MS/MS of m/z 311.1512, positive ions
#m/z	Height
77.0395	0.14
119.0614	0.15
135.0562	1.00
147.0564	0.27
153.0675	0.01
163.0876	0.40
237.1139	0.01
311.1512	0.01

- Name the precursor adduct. [M+H]+
- What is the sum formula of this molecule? C17H18N4O2
- In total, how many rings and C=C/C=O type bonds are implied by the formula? 11
- What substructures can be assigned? amide; lactam; benzene ring; pyrazole
- Elucidated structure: CCn1nc(C2CC2)cc1C(=O)N1CC(=O)Nc2ccccc21
- Instrument: Bruker timsTOF Pro 2
- Energy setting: 40 eV
- CCS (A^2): 175.3
